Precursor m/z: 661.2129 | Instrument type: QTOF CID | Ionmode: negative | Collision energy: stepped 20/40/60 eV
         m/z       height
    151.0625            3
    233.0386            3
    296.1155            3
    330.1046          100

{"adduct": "[2M-H]-", "neutral_mass": "331.1103", "formula": "C15H17N5O2S", "precursor_ion": "C30H33N10O4S2-", "groups": "amide, lactam, thioether, benzene ring", "smiles": "Cc1nc(CCNC(=O)c2ccc3c(c2)NC(=O)C(C)S3)n[nH]1"}
